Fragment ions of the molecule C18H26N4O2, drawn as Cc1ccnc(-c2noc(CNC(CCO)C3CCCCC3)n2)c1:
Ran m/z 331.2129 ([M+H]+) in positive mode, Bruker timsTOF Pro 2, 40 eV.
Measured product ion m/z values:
ions = {170.1548: (5, "C10H20NO+"), 162.0666: (24, "C8H8N3O+"), 134.0712: (5, "C7H8N3+"), 126.1281: (100, "C8H16N+"), 123.1173: (7, "C9H15+"), 95.0861: (10, "C7H11+"), 92.0506: (6, "C6H6N+"), 88.0762: (5, "C4H10NO+"), 81.0702: (12, "C6H9+")}
Collision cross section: 259.3
